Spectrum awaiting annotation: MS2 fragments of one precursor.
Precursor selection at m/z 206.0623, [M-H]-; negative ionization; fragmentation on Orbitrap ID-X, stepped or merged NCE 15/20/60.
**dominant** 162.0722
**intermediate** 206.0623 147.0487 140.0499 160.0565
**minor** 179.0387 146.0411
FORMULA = C11H10FNO2
SMILES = Cc1[nH]c2ccc(F)cc2c1CC(=O)O
